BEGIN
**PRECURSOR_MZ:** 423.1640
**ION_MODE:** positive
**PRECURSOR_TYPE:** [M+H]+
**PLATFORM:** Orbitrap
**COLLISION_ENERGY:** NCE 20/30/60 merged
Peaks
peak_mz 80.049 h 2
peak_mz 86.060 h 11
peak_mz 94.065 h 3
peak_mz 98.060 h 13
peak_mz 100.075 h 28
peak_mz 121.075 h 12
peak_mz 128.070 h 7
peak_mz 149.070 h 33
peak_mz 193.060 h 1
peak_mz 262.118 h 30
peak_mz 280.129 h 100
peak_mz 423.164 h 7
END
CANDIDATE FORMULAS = C27H28Cl2 (-0.2 ppm), C20H21F3N4O3 (+0.4 ppm), C13H30N2O11S (-0.7 ppm), C24H24FN2O2P (+1.8 ppm); 94 CHNOPSFCl formulas within 5 ppm
FORMULA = C20H21F3N4O3
FRAGMENTS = 262.118 C13H16N3O3+, 149.070 C8H9N2O+, 121.075 C7H9N2+, 100.075 C5H10NO+, 98.060 C5H8NO+, 86.060 C4H8NO+
GROUPS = amide; benzene ring; morpholine; pyrazole; trifluoromethyl
SMILES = O1CCN(C(=O)c2cc(C3CC3)n(CC(=O)Nc3cccc(C(F)(F)F)c3)n2)CC1
